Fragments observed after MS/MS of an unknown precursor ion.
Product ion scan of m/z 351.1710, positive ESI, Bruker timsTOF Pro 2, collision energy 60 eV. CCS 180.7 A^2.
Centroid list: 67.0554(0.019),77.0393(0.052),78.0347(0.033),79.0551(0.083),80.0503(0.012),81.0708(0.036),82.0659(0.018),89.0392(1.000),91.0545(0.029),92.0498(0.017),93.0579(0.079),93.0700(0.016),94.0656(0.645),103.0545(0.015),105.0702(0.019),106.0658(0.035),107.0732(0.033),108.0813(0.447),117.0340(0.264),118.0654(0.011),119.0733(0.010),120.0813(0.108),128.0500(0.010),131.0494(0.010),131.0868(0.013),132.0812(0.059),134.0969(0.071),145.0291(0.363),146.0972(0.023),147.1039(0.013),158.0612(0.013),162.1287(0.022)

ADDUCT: [M+H]+
FORMULA: C21H22N2O3
SMILES: Cn1cccc1C1CCCCCN1C(=O)c1cc2ccccc2c(=O)o1
